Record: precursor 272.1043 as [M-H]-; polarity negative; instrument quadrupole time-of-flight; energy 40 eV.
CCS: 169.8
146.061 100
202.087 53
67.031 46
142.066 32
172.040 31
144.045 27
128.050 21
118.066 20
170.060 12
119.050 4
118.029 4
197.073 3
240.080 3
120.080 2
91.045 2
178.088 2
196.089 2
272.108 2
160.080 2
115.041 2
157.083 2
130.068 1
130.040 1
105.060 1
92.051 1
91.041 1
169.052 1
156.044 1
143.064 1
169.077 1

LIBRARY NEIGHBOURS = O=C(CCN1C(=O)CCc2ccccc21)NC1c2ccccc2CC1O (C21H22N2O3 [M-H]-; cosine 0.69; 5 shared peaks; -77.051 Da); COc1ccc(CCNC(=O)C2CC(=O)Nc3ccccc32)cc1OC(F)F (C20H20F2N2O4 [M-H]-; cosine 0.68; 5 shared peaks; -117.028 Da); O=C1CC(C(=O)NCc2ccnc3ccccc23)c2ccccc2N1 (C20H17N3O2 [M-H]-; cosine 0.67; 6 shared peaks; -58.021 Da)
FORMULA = C14H15N3O3
SMILES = COC(=O)CCc1cccc(NC(=O)c2cc[nH]n2)c1
